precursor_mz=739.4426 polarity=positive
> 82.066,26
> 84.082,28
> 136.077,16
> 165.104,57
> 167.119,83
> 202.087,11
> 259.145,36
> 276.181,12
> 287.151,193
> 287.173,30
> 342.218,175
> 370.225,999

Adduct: [2M+H]+
Formula: C20H27N5O2
Diagnostic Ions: 84.082 = tetrahydropyridinium (piperidine type)
Smiles: Cc1c(C(=O)N2CCC(Oc3ccccc3)CC2)nnn1C1CCNCC1
Name: 4-[5-methyl-4-(4-phenoxypiperidine-1-carbonyl)-1H-1,2,3-triazol-1-yl]piperidine
Instrument: Bruker timsTOF Pro 2
Collision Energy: 40 eV
Ccs: 290.0
